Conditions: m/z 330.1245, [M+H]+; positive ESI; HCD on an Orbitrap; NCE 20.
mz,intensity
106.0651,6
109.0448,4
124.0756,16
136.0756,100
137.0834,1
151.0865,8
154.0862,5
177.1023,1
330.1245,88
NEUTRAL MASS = 329.1176
PRECURSOR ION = C17H17FN3O3+
FRAGMENTS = 136.0756 C8H10NO+, 124.0756 C7H10NO+, 109.0448 C7H6F+, 106.0651 C7H8N+
DIAGNOSTIC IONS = 109.0448 = fluorobenzyl
FORMULA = C17H16FN3O3
RDBE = 11
GROUPS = methoxy, benzene ring, pyridine, aryl fluoride
SMILES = COc1ccc(C)nc1Cn1c(Cc2ccc(F)cc2)noc1=O
